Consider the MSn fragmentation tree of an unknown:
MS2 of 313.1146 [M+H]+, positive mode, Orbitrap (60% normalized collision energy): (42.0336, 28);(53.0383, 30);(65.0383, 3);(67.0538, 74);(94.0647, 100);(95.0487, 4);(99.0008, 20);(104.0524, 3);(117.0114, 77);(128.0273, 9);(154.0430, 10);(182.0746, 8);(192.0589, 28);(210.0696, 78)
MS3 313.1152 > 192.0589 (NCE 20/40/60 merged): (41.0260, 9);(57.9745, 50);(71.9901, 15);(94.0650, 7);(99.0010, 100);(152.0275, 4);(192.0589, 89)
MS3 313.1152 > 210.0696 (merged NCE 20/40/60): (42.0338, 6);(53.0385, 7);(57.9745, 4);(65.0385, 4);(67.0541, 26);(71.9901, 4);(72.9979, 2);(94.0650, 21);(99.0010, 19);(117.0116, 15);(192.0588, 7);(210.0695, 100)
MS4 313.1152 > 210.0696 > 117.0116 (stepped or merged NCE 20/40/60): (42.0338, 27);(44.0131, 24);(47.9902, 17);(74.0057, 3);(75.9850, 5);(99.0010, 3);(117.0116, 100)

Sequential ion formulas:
C13H21N4OS2+ -(C4H11NOS)-> C9H10N3S+
C13H21N4OS2+ -(C4H9NS)-> C9H12N3OS+
{"formula": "C13H20N4OS2", "smiles": "Cc1nnc(N2CCCC(C(=O)N3CCSCC3)C2)s1"}
